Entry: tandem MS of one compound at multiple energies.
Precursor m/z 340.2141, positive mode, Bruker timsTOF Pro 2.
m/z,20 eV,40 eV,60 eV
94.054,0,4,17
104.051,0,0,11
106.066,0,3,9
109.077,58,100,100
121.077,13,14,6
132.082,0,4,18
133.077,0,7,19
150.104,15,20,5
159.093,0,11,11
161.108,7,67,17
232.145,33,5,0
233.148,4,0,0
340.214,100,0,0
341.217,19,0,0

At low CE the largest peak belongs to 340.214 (C19H26N5O+); by high CE, 109.077 (C6H9N2+) is largest.
Fragmented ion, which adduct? [M+H]+. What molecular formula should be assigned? C19H25N5O. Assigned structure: Cn1cnc2c1CCN(CC(=O)N1CCN(c3ccccc3)CC1)C2.
